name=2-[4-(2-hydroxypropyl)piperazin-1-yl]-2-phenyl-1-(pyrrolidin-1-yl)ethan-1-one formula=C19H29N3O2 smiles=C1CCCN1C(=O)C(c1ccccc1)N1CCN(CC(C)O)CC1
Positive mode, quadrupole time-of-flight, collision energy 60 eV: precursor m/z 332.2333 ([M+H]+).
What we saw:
strong (>30%): 91.055 160.113
medium (5-30%): 97.077 99.092 118.066 105.071 131.086 114.092 132.082
weak (<5%): 142.111 84.069 106.066 84.081 83.060 130.065 79.055
CCS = 182.4
